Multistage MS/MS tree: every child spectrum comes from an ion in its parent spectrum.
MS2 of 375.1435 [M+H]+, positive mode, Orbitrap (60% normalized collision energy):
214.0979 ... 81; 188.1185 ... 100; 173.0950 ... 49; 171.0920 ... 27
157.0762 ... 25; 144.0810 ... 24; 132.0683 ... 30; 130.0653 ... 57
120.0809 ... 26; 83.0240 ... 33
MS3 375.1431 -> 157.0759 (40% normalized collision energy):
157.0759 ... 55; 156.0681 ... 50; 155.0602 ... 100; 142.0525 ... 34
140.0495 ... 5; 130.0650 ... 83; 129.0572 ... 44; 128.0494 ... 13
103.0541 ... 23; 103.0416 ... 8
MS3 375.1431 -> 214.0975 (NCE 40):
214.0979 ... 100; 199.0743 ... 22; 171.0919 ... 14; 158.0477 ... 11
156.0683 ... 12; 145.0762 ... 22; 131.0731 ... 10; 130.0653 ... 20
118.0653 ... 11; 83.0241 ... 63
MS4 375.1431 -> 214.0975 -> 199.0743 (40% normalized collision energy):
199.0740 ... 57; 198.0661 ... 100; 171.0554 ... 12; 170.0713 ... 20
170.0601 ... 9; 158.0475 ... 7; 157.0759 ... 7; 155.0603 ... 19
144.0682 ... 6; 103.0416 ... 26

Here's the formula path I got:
C19H18F3N4O+ -(C9H9F3N2O)-> C10H9N2+
C19H18F3N4O+ -(C7H6F3N)-> C12H12N3O+ -(CH3)-> C11H9N3O+
Formula	C19H17F3N4O
Name	3-(1,3-dimethyl-4-phenyl-1H-pyrazol-5-yl)-1-[(3,4,5-trifluorophenyl)methyl]urea
Smiles	Cc1nn(C)c(NC(=O)NCc2cc(F)c(F)c(F)c2)c1-c1ccccc1
